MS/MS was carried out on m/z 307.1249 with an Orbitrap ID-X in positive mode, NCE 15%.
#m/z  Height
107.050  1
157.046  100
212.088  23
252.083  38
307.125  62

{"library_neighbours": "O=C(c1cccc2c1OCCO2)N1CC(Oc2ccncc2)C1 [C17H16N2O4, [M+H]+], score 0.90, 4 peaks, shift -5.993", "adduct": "[M+H]+", "neutral_mass": "306.1180", "formula": "C16H16F2N2O2", "rdbe": "9", "smiles": "FC(F)Oc1ccc(CN2CC(Oc3ccncc3)C2)cc1", "name": "4-[(1-{[4-(difluoromethoxy)phenyl]methyl}azetidin-3-yl)oxy]pyridine"}
